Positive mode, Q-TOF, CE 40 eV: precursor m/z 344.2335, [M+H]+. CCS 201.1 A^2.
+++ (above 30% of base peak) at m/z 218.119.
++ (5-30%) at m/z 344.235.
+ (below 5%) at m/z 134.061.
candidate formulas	C20H29N3O2 (+0.7 ppm), C19H34ClNO2 (-4.6 ppm), C14H31F2N3O4 (-5.9 ppm), C15H27F2N7 (-9.8 ppm); 20 CHNOPSFCl formulas within 10 ppm
formula	C20H29N3O2
precursor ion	C20H30N3O2+
smiles	CC(C)(C)CNC(=O)c1ccc(C(=O)N2CCCC3CNCC32)cc1
